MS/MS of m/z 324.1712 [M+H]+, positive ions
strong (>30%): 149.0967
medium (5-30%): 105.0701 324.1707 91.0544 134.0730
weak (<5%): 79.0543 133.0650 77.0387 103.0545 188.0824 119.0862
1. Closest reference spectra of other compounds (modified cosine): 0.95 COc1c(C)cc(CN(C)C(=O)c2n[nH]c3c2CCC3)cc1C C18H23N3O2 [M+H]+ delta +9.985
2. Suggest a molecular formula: C19H21N3O2
3. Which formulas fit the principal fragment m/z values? 149.0967 C10H13O+, 105.0701 C8H9+, 91.0544 C7H7+
4. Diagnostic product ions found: 91.0544 = benzyl/tropylium, 77.0387 = phenyl
5. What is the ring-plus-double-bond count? 11
6. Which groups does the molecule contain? methoxy; benzene ring; pyrimidine
7. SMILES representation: COc1c(C)cc(CN(C)c2nc3ccccc3c(=O)[nH]2)cc1C
8. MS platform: Bruker timsTOF Pro 2
9. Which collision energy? 20/40/60 eV combined
10. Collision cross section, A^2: 176.4
